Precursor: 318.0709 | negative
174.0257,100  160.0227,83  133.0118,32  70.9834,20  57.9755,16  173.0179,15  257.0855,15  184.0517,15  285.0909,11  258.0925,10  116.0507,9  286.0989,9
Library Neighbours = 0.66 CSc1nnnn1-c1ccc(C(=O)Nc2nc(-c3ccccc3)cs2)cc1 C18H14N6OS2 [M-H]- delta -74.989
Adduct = [M-H]-
Candidate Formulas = C18H13N3OS (+0.8 ppm), C9H17Cl2F2N5O (+1.1 ppm), C8H17ClF2N5O2P (+1.7 ppm), C10H17F3NO5P (-4.6 ppm); 36 CHNOPSFCl formulas within 5 ppm
Formula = C18H13N3OS
Fragments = 160.0227 C9H6NS-
Smiles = O=c1cc(-c2ccccc2)[nH]n1-c1nc(-c2ccccc2)cs1
Instrument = Orbitrap ID-X
Collision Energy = 60% (normalized)
